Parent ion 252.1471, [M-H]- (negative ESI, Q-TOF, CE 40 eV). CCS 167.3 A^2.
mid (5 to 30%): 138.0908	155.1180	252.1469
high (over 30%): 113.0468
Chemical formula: C11H19N5O2
Going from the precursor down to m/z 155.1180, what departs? C3H3N3O
Inferred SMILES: CC1(N)CCCCC1C(=O)NCc1n[nH]c(=O)[nH]1
